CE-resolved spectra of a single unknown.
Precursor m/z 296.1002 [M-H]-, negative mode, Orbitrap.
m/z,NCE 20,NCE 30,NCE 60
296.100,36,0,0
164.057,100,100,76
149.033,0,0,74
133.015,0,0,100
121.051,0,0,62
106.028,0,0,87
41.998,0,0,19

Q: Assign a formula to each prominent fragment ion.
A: 164.057 C6H6N5O-; 121.051 C4H9O4-; 106.028 C4H2N4-; 41.998 CNO-
Q: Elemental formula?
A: C11H15N5O5
Q: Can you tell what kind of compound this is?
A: Nucleosides, nucleotides, and analogues / Purine nucleosides
Q: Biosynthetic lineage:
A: Carbohydrates / Nucleosides / Purine nucleos(t)ides
Q: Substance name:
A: N2-methyl-guanosine
Q: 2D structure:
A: CNc1nc(=O)c2ncn(C3OC(CO)C(O)C3O)c2[nH]1
